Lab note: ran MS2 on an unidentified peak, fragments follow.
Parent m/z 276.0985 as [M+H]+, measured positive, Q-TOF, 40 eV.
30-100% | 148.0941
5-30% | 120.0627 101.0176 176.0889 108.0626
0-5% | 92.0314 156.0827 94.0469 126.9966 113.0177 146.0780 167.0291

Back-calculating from [M+H]+, 276.0985 - 1.0073 yields a neutral mass of 275.0912 Da.
Mass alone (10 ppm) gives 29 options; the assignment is C11H15F2N3OS, error +3.0 ppm, RDBE 5.
What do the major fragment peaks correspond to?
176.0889 C8H12F2NO+, loss of C3H4N2S
156.0827 C8H11FNO+, loss of C3H5FN2S
148.0941 C7H12F2N+, loss of C4H4N2OS
120.0627 C5H8F2N+, loss of C6H8N2OS
108.0626 C4H8F2N+, loss of C7H8N2OS
94.0469 C3H6F2N+, loss of C8H10N2OS
92.0314 C3H4F2N+, loss of C8H12N2OS
Everything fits O=C(Nc1nccs1)C1CCCN(CC(F)F)C1, a C11H15F2N3OS molecule.
Other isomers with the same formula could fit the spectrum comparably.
